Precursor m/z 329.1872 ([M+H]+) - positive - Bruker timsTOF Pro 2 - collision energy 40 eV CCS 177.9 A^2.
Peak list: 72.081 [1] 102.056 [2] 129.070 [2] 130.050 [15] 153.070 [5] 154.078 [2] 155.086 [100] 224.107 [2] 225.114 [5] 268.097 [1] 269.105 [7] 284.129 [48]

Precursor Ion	C19H25N2O3+
Neutral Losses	C2H7N (dimethylamine or ethylamine) to 284.129
Formula	C19H24N2O3
Rdbe	9
Groups	carboxylic acid; amide; tertiary amine; benzene ring
Smiles	CC(C(=O)N(CCN(C)C)CC(=O)O)c1ccc2ccccc2c1
